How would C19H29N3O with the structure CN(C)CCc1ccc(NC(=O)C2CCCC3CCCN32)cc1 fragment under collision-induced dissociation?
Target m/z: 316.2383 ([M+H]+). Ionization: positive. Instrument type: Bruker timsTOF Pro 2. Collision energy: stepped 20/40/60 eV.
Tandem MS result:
316.2389;0.399, 271.1815;0.025, 169.1337;0.025, 143.1543;0.029, 126.1276;0.086, 124.1124;1.000, 122.0965;0.023, 96.0810;0.244
CCS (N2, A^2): 189.7
